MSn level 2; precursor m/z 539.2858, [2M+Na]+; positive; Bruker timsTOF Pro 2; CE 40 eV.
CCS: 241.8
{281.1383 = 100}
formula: C14H18N4O
fragments: 281.1383 C14H18N4NaO+
